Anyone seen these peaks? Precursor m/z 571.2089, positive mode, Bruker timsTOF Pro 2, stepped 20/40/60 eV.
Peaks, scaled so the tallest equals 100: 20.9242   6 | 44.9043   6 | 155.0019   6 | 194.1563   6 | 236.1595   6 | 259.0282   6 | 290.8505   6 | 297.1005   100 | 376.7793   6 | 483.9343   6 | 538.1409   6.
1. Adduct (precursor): [2M+Na]+
2. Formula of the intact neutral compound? C10H18N4O3S
3. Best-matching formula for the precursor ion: C20H36N8NaO6S2+
4. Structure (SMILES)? COCCS(=O)(=O)N1CCCC(c2nnc[nH]2)C1
